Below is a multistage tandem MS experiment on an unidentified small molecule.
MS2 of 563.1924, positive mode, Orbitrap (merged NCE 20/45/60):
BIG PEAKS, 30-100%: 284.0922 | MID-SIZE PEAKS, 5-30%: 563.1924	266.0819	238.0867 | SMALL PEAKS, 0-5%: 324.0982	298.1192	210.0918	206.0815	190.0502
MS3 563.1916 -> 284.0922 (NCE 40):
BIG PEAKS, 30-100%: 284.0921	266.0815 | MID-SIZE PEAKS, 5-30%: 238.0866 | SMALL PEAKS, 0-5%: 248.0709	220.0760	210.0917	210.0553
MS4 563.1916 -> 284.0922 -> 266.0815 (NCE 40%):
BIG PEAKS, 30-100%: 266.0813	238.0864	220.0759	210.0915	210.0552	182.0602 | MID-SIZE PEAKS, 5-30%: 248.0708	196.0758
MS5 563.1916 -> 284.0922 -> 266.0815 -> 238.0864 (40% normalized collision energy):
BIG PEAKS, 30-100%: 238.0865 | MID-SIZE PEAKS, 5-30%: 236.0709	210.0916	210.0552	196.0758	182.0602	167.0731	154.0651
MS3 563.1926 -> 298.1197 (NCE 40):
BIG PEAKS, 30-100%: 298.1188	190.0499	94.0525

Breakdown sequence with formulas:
C32H27N4O6+ -(C16H11NO3)-> C16H16N3O3+
Question: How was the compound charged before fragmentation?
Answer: [M+H]+
Question: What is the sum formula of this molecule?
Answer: C32H26N4O6
Question: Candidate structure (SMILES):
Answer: COc1cc2nccc(Oc3ccc(NC(=O)c4cc5c(n(-c6ccccc6)c4=O)CCCC5=O)nc3)c2cc1OC
